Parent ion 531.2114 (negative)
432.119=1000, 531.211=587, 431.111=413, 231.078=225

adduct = [M-H]-
formula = C29H27F3N6O
smiles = Cc1ccc(C(=O)Nc2ccc(CN3CCN(C)CC3)c(C(F)(F)F)c2)cc1C#Cc1cnc2[nH]ncc2c1
instrument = Orbitrap ID-X
collision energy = NCE 45%
